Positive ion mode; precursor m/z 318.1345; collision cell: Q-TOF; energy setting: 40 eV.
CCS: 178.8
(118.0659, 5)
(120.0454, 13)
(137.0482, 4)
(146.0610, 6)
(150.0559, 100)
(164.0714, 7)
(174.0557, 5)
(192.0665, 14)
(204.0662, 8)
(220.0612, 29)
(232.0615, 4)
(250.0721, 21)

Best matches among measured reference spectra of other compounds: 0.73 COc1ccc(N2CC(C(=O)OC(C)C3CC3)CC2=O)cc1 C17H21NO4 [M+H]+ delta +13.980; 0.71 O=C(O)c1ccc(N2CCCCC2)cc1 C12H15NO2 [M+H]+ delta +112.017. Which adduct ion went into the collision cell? [M+H]+. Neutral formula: C17H19NO5. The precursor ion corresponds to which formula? C17H20NO5+. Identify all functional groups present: ester, lactam, benzene ring. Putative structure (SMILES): O=C(OC1CCCC1)C1CC(=O)N(c2ccc3c(c2)OCO3)C1.
